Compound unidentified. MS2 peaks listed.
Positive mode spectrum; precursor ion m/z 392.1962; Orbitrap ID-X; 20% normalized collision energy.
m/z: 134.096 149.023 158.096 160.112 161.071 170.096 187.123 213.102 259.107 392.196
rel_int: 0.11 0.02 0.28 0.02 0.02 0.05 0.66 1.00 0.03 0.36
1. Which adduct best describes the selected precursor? [M+H]+
2. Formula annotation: C23H25N3O3
3. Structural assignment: CCOC(=O)Cc1ccc(NC(=O)N2CCc3cn(C)c4cccc(c34)C2)cc1
4. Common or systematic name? ETHYL 2-(4-{[(1-METHYL-1,3,4,6-TETRAHYDRO-5H-AZEPINO[5,4,3-CD]INDOL-5-YL)CARBONYL]AMINO}PHENYL)ACETATE
